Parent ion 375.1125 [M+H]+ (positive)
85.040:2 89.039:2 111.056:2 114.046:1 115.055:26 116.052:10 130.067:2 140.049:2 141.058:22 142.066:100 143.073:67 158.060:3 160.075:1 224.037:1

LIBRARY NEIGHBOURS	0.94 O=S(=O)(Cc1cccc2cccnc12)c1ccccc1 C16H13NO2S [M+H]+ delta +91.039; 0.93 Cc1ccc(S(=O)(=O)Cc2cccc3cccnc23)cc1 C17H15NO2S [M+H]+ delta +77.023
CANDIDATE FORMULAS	C17H18N4O4S (+0.9 ppm), C17H23FO4S2 (+8.1 ppm), C13H28ClN2O2PS2 (+9.1 ppm); 137 CHNOPSFCl formulas within 10 ppm
FORMULA	C17H18N4O4S
FRAGMENTS	143.073 C10H9N+; 142.066 C10H8N+
SMILES	Cc1nnc(C2CN(S(=O)(=O)c3ccc(C)c4ncccc34)CCO2)o1
INSTRUMENT	Bruker timsTOF Pro 2
COLLISION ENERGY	60 eV
CCS	176.3
